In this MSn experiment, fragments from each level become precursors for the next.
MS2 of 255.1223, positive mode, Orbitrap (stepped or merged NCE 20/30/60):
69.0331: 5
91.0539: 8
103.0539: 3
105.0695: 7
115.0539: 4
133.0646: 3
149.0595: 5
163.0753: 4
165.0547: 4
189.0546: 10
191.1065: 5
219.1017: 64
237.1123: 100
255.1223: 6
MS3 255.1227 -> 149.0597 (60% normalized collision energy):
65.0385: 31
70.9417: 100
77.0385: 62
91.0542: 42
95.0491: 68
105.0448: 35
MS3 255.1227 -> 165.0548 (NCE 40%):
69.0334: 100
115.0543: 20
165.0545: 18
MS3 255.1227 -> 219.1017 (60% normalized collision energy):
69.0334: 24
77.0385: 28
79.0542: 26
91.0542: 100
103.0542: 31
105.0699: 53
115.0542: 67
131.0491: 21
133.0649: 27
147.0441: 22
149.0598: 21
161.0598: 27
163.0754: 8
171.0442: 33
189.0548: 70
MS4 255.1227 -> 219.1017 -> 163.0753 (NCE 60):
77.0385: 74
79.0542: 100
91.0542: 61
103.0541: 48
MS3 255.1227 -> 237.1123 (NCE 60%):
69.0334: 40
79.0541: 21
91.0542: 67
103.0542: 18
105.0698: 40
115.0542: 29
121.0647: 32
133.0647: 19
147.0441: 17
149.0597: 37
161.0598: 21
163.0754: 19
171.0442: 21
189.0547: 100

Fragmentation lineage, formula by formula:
C13H19O5+ -(C4H10O3)-> C9H9O2+
C13H19O5+ -(C4H10O2)-> C9H9O3+
C13H19O5+ -(H4O2)-> C13H15O3+ -(C3H4O)-> C10H11O2+
C13H19O5+ -(H2O)-> C13H17O4+
- Ionized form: [M+H]+
- Neutral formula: C13H18O5
- NP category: Polyketides / Phloroglucinols
- Resolved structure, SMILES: CCCC(=O)c1c(OC)cc(O)c(CCO)c1O
- Annotated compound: Phomalone
